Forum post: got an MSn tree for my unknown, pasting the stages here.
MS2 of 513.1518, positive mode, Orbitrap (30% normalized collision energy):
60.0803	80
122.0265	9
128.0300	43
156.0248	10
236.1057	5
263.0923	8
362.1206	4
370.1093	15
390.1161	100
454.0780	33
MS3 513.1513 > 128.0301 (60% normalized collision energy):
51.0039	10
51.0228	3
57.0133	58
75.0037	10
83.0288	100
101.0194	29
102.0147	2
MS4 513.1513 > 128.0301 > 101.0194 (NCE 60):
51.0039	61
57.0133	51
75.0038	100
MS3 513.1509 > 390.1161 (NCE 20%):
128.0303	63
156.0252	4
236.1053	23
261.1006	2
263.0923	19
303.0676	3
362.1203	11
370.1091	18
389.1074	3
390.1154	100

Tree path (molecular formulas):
C24H23F2N6O3S+ -(C18H19N5O3S)-> C6H4F2N+ -(CHN)-> C5H3F2+
C24H23F2N6O3S+ -(C3H9NO2S)-> C21H14F2N5O+
Adduct	[M+H]+
Formula	C24H22F2N6O3S
Class	Organooxygen compounds / Carbonyl compounds
Smiles	CCN(C)S(=O)(=O)Nc1ccc(F)c(C(=O)c2c[nH]c3ncc(-c4cnc(C5CC5)nc4)cc23)c1F
